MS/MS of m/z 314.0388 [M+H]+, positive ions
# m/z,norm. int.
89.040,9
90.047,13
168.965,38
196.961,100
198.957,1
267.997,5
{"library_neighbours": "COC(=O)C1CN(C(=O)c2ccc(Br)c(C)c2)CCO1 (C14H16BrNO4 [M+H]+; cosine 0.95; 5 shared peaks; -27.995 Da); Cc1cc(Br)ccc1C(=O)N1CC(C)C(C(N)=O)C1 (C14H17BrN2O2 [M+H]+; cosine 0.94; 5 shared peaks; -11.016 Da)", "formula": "C13H16BrNO3", "smiles": "CCOC(=O)CCNC(=O)c1ccc(Br)cc1C", "instrument": "Bruker timsTOF Pro 2", "collision_energy": "stepped 20/40/60 eV", "ccs": "164.8"}
